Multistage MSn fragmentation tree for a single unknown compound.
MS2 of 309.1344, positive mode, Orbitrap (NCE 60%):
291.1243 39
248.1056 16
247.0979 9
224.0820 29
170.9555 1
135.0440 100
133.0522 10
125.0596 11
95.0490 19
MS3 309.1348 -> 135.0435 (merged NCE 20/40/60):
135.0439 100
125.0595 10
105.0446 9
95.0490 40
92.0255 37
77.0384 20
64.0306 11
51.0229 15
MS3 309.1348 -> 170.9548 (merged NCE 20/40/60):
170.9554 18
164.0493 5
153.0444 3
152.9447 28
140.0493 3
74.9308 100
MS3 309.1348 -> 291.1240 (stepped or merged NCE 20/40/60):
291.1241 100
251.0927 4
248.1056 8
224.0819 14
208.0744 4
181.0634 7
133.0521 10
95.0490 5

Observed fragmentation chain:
C17H17N4O2+ -(C9H10N4)-> C8H7O2+
C17H17N4O2+ -(H2O)-> C17H15N4O+
ADDUCT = [M+H]+
FORMULA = C17H16N4O2
SMILES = COc1ccc(C(=O)Nc2cccn3nc(C4CC4)nc23)cc1
NAME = N-{2-CYCLOPROPYL-[1,2,4]TRIAZOLO[1,5-A]PYRIDIN-8-YL}-4-METHOXYBENZAMIDE
